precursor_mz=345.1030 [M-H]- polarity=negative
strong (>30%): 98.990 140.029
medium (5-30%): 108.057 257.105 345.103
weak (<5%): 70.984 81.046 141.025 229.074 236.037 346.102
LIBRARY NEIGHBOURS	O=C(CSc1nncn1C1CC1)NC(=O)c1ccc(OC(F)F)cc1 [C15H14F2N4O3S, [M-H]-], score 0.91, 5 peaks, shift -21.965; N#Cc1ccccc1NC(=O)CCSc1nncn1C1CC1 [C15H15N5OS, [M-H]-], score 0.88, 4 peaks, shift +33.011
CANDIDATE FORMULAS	C16H18N4O3S (+0.9 ppm), C13H25ClF2N2S2 (-3.8 ppm), C10H21Cl2FN6O2 (+4.5 ppm), C12H17F2N6O2P (-4.6 ppm), C15H20ClF5O (-5.8 ppm); 89 CHNOPSFCl formulas within 10 ppm
FORMULA	C16H18N4O3S
PRECURSOR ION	C16H17N4O3S-
SMILES	CC(Sc1nncn1C1CC1)C(=O)Nc1ccc2c(c1)OCCO2
NAME	2-[(4-cyclopropyl-4H-1,2,4-triazol-3-yl)sulfanyl]-N-(2,3-dihydro-1,4-benzodioxin-6-yl)propanamide
INSTRUMENT	Bruker timsTOF Pro 2
COLLISION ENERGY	stepped 20/40/60 eV
CCS	181.8
